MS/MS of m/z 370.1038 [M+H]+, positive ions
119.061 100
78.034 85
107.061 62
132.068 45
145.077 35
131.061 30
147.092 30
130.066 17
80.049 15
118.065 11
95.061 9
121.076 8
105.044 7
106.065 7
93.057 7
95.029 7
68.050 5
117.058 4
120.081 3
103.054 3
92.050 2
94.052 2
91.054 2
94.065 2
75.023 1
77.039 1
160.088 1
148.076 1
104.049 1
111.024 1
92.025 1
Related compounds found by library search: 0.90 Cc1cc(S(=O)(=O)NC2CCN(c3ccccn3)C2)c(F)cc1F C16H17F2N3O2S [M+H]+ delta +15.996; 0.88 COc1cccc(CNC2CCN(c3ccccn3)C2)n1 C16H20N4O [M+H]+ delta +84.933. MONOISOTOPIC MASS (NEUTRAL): 369.0959. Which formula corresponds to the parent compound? C16H17F2N3O3S. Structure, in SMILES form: c1ccc(S(=O)(=O)NC2CCN(c3ccccn3)C2)c(OC(F)F)c1. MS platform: Bruker timsTOF Pro 2. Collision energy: 60 eV. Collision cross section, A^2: 175.1.
